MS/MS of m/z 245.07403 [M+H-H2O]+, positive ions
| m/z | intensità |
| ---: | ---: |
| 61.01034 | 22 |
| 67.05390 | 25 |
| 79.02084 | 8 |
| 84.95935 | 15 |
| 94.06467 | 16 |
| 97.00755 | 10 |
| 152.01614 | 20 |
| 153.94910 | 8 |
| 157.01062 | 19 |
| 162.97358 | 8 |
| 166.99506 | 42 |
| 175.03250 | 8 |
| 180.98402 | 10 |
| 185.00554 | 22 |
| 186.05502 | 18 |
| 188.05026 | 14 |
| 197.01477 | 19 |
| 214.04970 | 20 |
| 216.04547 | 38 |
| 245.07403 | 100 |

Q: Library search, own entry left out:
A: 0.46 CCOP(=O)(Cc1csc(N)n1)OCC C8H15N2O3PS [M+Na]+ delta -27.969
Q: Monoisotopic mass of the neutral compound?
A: 262.0776
Q: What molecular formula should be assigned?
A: C13H14N2O2S
Q: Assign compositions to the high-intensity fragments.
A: 175.03250 C9H7N2S+, 94.06467 C6H8N+, 67.05390 C5H7+
Q: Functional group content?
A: carboxylic acid, benzene ring, piperidine, thiazole
Q: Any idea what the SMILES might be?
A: O=C(O)C1CCCN(c2nc3ccccc3s2)C1
Q: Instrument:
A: Orbitrap ID-X
Q: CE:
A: merged NCE 20/30/60
